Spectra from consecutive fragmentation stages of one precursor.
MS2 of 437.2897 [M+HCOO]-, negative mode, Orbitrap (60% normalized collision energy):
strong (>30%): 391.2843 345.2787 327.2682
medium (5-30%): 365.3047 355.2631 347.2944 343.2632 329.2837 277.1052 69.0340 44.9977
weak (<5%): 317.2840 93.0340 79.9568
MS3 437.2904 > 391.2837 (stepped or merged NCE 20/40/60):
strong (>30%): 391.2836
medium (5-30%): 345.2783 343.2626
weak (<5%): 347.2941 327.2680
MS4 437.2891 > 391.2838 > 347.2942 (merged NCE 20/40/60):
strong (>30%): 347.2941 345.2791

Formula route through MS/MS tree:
C25H41O6- -(CH2O2)-> C24H39O4- -(CO2)-> C23H39O2-
{"formula": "C24H40O4", "class": "Bile acids, alcohols and derivatives", "smiles": "CC(CCC(=O)O)C1CCC2C3CCC4CC(O)CCC4(C)C3CC(O)C12C", "name": "Deoxycholic acid"}
